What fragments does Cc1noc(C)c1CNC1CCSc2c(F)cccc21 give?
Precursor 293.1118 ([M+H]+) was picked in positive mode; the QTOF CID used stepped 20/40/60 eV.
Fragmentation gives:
103.055:3 110.060:10 111.057:2 123.062:3 127.087:18 133.046:32 134.054:66 135.061:5 147.025:2 152.005:2 152.010:7 167.034:100
CCS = 164.9
